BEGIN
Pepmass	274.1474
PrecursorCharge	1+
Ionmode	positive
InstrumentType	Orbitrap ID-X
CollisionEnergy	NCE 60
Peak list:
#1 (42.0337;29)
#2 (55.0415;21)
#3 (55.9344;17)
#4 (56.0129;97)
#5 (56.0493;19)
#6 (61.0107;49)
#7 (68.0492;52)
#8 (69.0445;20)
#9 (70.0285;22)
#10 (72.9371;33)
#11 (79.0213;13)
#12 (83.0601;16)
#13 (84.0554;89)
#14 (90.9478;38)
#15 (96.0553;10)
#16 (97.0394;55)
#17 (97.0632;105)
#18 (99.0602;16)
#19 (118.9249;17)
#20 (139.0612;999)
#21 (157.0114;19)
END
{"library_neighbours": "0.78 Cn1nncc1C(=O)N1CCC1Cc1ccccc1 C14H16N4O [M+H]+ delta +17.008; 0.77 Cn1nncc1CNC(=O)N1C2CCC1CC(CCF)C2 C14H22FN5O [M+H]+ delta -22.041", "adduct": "[M+H]+", "candidate_formulas": "C11H17F2N5O (0.0 ppm), C13H23NO3S (+0.9 ppm), C8H18F3N5O2 (-4.2 ppm), C14H16FN5 (+4.2 ppm), C10H21F2NO5 (+4.9 ppm); 6 CHNOPSFCl formulas within 5 ppm", "formula": "C11H17F2N5O", "smiles": "n1(C)nncc1CNC(=O)NC1CCC(F)(F)CC1"}
